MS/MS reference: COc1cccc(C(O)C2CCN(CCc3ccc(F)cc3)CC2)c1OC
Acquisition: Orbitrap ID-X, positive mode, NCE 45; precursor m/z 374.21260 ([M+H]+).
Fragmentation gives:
strong (>30%): 123.06062 152.08730 204.11888
medium (5-30%): 98.09656 103.05437 136.05215 151.07573 178.10315 232.13399 356.20242
weak (<5%): 82.06525 85.08871 166.10310 218.13467 374.21314
